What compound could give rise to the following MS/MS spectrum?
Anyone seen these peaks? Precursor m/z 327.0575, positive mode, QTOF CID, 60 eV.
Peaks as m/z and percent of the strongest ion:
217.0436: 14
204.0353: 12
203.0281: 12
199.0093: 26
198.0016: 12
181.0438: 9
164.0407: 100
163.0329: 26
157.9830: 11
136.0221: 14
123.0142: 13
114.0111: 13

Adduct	[M+H]+
Formula	C14H15ClN2O3S
Smiles	CCOC(=O)CCC(=O)Nc1cc2sc(C)nc2cc1Cl
Name	ethyl 3-[(5-chloro-2-methyl-1,3-benzothiazol-6-yl)carbamoyl]propanoate
